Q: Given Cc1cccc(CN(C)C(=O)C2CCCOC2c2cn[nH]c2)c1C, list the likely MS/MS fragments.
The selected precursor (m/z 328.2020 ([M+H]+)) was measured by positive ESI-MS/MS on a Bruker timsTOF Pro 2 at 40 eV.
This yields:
ms2 = {119.086: 100, 117.070: 2, 91.055: 5}
CCS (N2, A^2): 177.0
